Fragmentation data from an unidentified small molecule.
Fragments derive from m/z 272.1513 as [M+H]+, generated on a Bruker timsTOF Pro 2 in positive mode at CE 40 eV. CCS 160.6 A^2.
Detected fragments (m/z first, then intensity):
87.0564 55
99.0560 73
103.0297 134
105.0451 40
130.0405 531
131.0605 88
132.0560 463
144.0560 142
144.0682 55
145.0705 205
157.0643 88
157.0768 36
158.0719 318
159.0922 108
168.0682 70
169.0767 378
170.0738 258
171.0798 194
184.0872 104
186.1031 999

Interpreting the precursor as [M+H]+ gives M = 272.1513 - 1.0073, i.e. 271.1440 Da.
Mass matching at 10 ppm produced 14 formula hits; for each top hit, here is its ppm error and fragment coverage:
C14H17N5O +2.6 ppm, 85%
C12H22N3O2P -3.5 ppm, 12%
C13H22ClN3O -4.1 ppm, 8%
C9H17F4N5 +7.4 ppm, 39%
The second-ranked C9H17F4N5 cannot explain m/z 99.0560, whereas C14H17N5O assigns it as C4H7N2O+.
Best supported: C14H17N5O, mass error +2.6 ppm, RDBE 9.
Key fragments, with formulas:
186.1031 C11H12N3+, loss of C3H6N2O
170.0738 C10H8N3+, loss of C4H10N2O
169.0767 C11H9N2+, loss of C3H9N3O
158.0719 C9H8N3+, loss of C5H10N2O
144.0560 C8H6N3+, loss of C6H12N2O
132.0560 C7H6N3+, loss of C7H12N2O
130.0405 C7H4N3+, loss of C7H14N2O
These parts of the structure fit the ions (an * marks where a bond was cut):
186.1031 *C1CCCN(c2cnccc2C#N)C1
170.0738 *CCCN(C*)c1cnccc1C#N
The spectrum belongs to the C14H17N5O compound N#Cc1ccncc1N1CCCC(N2CCNC2=O)C1.
